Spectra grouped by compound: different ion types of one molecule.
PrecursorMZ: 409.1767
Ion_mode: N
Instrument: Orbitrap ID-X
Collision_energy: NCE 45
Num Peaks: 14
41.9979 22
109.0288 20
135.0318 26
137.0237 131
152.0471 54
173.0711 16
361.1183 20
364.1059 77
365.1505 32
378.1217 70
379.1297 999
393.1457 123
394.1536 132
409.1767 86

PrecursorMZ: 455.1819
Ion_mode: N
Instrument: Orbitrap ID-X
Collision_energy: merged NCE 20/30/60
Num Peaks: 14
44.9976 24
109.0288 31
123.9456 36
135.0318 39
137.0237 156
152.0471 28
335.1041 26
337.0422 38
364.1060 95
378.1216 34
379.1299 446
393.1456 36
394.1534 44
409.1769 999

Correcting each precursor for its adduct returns 410.1840 from 409.1767 as [M-H]-; 410.1837 from 455.1819 as [M+HCOO]-.
Suggest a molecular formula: C23H26N2O5. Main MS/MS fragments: from the [M+HCOO]- precursor, 409.1769 C23H25N2O5-, 394.1534 C22H22N2O5-, 393.1456 C22H21N2O5-, 379.1299 C21H19N2O5-, 364.1060 C20H16N2O5-. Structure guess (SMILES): COc1cc(C(=O)Nc2ccc3c(c2)N(C(=O)C2CC2)CCC3)cc(OC)c1OC.
